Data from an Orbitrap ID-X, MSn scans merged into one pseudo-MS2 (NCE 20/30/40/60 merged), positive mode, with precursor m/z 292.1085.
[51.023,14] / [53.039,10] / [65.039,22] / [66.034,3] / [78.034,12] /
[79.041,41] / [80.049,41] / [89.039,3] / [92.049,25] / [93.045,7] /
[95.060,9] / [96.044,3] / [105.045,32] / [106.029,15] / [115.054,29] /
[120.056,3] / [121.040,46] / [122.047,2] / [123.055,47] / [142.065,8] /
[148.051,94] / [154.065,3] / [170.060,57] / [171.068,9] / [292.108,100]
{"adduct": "[M+H]+", "formula": "C17H13N3O2", "class": "Naphthalenes / Naphthols and derivatives", "groups": "amide; phenol; benzene ring; pyridine", "smiles": "O=C(NN=Cc1c(O)ccc2ccccc12)c1ccncc1"}
